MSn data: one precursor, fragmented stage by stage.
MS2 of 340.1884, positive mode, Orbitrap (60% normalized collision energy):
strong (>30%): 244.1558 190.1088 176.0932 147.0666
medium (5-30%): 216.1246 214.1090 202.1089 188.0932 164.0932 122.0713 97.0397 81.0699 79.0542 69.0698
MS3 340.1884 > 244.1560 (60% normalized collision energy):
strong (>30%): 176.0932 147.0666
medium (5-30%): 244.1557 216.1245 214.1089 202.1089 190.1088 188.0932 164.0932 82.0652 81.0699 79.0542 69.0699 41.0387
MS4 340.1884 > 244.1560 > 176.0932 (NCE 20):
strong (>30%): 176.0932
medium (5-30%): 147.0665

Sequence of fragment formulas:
C17H22N7O+ -(C4H4N2O)-> C13H18N5+ -(C5H8)-> C8H10N5+
1. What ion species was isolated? [M+H]+
2. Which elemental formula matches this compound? C17H21N7O
3. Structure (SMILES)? Cc1nc(N2CCC(Cn3cnccc3=O)CC2)c2cnn(C)c2n1
